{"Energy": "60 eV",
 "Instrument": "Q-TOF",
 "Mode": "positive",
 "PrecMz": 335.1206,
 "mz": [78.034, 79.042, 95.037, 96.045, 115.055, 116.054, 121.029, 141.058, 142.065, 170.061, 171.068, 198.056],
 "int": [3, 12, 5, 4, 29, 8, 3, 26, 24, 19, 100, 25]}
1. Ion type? [M+H]+
2. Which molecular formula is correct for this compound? C17H16F2N2O3
3. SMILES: O=C(c1ccc(Oc2cccnc2)cc1)N1CC(F)(F)CC1CO
